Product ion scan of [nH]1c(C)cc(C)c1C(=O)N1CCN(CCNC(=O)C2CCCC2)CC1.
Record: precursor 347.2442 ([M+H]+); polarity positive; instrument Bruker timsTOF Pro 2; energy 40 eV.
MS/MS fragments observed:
ProductMz, RelativeIntensity
87.0917, 0.03
94.0653, 0.02
113.1078, 0.04
122.0606, 0.30
140.1077, 1.00
226.1922, 0.18
Collision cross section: 195.3
